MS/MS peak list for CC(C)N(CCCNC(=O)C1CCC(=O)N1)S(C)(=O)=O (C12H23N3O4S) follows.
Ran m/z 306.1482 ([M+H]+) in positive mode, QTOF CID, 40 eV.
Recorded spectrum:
m/e: 84.0446, 153.0700, 136.0432, 108.0118, 169.0978, 86.0603, 155.0673, 150.0593, 110.0075, 138.0399, 124.0763, 195.1176, 98.0597, 96.0445, 178.0899
INTENSITY: 100, 97, 92, 73, 16, 14, 6, 6, 4, 4, 4, 2, 2, 2, 2
CCS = 157.7
